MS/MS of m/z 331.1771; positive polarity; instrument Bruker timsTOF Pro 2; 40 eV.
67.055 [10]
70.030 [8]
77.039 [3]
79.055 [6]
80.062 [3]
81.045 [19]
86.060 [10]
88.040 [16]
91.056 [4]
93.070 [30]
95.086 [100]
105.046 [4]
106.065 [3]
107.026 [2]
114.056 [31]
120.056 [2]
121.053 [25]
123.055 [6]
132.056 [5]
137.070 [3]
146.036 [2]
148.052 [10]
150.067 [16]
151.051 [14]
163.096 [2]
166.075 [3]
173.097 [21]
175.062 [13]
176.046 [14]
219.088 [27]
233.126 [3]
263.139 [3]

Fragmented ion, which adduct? [M+H]+. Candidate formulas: C17H22N4O3 (+1.9 ppm), C11H23N8O2P (+5.0 ppm), C12H22F4N4O2 (+5.9 ppm), C10H19FN10O2 (+6.6 ppm), C11H27ClN4O5 (+8.6 ppm); 38 CHNOPSFCl formulas within 10 ppm. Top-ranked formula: C17H22N4O3. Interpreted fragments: 219.088 C10H11N4O2+; 114.056 C5H8NO2+; 95.086 C7H11+; 93.070 C7H9+; 81.045 C4H5N2+. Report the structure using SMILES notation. O=C(c1cc(Cn2cccn2)on1)N1CCOCC1CC1CCC1.
